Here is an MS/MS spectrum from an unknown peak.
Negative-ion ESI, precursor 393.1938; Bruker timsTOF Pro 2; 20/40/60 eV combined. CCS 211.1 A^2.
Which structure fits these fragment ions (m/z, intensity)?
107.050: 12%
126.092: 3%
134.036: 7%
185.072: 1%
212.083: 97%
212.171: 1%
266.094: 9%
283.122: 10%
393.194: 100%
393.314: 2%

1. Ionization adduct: [M-H]-
2. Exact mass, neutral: 394.2005
3. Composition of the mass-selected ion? C22H25N4O3-
4. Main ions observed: 283.122 C15H15N4O2-; 212.083 C12H10N3O-; 107.050 C7H7O-
5. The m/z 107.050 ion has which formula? C7H7O-
6. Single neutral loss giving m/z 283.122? C7H10O
7. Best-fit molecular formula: C22H26N4O3
8. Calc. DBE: 12
9. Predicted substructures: amide, benzene ring, pyridine
10. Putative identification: N-{5-[3-(cyclohexylformamido)propanamido]pyridin-2-yl}benzamide
11. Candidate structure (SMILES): O=C(CCNC(=O)C1CCCCC1)Nc1ccc(NC(=O)c2ccccc2)nc1
